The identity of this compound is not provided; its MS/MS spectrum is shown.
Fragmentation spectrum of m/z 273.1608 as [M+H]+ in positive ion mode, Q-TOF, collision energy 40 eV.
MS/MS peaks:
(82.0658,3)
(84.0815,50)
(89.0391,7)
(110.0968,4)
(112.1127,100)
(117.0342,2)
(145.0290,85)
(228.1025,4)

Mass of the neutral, [M+H]+ basis: 273.1608 - 1.0073 = 272.1535 Da
formula_candidates=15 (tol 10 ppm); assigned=C16H20N2O2; error=+3.8 ppm; rdbe=8
Fragment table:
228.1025 C14H14NO2+, loss of dimethylamine or ethylamine (C2H7N)
145.0290 C9H5O2+, loss of C7H16N2
112.1127 C7H14N+, loss of C9H7NO2
110.0968 C7H12N+, loss of C9H9NO2
89.0391 C7H5+, loss of C9H16N2O2
84.0815 C5H10N+, loss of C11H11NO2; tetrahydropyridinium (piperidine type)
Substructures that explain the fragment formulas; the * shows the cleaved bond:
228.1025 *CCCC(C*)NC(=O)c1coc2ccccc12
145.0290 *C(=O)c1coc2ccccc12
112.1127 *C1CCCN(CC)C1
110.0968 *C1CCCN(CC)C1
Structure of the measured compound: N-(1-ethylpiperidin-3-yl)-1-benzofuran-3-carboxamide, C16H20N2O2, CCN1CCCC(NC(=O)c2coc3ccccc23)C1.
